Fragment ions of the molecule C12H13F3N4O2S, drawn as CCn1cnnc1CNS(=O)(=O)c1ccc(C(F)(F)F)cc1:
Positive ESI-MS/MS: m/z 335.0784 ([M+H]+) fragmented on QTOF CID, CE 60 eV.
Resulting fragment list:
• 70.041: 16
• 82.041: 9
• 95.030: 6
• 97.052: 17
• 110.072: 8
• 125.021: 3
• 145.026: 100
• 173.033: 5
